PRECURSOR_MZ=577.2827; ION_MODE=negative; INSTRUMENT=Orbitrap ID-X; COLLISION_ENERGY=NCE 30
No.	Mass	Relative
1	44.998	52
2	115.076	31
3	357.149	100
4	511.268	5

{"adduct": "[M+HCOO]-", "neutral_mass": "532.2836", "formula": "C30H41FO7", "class": "Lipids and lipid-like molecules > Steroids and steroid derivatives > Pregnane steroids", "smiles": "CC(C)(C)CC(=O)OCC(=O)C12OC(C)(C)OC1CC1C3CCC4=CC(=O)C=CC4(C)C3(F)C(O)CC12C", "name": "Triamcinolone hexacetonide"}
